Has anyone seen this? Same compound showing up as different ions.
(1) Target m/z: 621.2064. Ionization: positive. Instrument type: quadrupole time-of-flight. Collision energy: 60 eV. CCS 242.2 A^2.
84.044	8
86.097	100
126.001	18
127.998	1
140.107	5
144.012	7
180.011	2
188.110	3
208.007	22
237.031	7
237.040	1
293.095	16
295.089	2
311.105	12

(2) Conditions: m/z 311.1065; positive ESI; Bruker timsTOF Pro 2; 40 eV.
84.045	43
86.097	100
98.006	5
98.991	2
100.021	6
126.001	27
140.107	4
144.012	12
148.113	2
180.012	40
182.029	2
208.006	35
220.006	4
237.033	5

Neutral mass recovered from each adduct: 310.0996 from 621.2064 as [2M+H]+, 310.0992 from 311.1065 as [M+H]+.
Q: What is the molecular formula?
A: C14H18N2O4S
Q: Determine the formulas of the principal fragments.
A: from the [M+H]+ precursor, 208.006 C9H6NO3S+, 180.012 C8H6NO2S+, 126.001 C5H4NOS+, 86.097 C5H12N+, 84.045 C4H6NO+
Q: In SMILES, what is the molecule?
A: CC(C)CN1CC(C(=O)Nc2cc(C(=O)O)cs2)CC1=O
